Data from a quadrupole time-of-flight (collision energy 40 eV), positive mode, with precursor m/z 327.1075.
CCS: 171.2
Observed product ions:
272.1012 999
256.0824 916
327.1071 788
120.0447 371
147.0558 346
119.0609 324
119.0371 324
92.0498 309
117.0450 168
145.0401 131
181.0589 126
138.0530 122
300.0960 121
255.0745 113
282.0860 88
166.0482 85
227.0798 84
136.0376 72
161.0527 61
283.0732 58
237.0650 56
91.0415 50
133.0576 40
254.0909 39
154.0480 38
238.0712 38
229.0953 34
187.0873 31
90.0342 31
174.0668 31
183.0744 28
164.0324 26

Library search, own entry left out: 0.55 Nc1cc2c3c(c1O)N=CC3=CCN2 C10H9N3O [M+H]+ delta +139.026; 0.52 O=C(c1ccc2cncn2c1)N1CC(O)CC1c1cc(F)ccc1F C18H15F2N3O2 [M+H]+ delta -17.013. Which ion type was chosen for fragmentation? [M+H]+. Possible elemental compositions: C18H21Cl2F (-0.6 ppm), C9H19FN6O2S2 (+2.2 ppm), C14H13F3N4O2 (+3.6 ppm), C10H19ClF4N2O3 (-5.5 ppm), C17H10N8 (-8.0 ppm); 64 CHNOPSFCl formulas within 10 ppm. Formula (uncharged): C14H13F3N4O2. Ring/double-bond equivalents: 9. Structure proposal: NC(=O)C1CN(C(=O)c2ccc3cncn3c2)CC1C(F)(F)F.
